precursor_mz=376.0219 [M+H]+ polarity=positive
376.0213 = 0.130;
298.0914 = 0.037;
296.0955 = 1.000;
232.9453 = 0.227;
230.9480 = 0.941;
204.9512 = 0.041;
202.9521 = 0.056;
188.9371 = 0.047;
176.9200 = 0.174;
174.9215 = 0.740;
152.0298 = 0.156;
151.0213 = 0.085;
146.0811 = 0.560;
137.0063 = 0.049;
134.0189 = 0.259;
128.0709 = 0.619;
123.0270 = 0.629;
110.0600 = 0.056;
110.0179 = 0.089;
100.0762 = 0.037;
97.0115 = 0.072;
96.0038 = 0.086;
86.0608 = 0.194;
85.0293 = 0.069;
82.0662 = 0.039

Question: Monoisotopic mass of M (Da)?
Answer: 375.0140
Question: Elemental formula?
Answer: C14H18BrNO4S
Question: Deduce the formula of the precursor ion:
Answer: C14H19BrNO4S+
Question: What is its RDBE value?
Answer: 6
Question: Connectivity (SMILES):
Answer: O=C(O)CC1CN(C(=O)CCCc2ccc(Br)s2)CCO1
Question: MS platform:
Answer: Bruker timsTOF Pro 2
Question: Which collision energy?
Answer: 20/40/60 eV combined
Question: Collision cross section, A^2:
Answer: 171.6
